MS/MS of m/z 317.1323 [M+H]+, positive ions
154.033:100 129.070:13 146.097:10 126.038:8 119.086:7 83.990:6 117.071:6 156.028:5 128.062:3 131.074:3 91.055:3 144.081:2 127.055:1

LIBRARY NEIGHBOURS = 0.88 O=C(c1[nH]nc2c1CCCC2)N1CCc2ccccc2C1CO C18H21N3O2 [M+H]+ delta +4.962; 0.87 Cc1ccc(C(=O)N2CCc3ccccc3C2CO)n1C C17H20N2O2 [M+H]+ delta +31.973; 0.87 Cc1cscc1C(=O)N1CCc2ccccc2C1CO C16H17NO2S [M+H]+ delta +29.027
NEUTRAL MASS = 316.1245
CANDIDATE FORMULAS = C15H14F2N6 (+0.7 ppm), C17H20N2O2S (+1.5 ppm), C18H21O3P (+6.9 ppm), C9H17ClN10O (-7.9 ppm), C10H25N2O5PS (+9.0 ppm); 52 CHNOPSFCl formulas within 10 ppm
FORMULA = C17H20N2O2S
PRECURSOR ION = C17H21N2O2S+
FRAGMENTS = 154.033 C7H8NOS+; 146.097 C10H12N+; 129.070 C10H9+; 128.062 C10H8+; 126.038 C6H8NS+; 119.086 C9H11+; 117.071 C9H9+; 83.990 C3H2NS+
GROUPS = amide, alcohol, benzene ring, thiazole
SMILES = CC(C)c1nc(C(=O)N2CCc3ccccc3C2CO)cs1
INSTRUMENT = Bruker timsTOF Pro 2
COLLISION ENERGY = 40 eV
CCS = 174.3
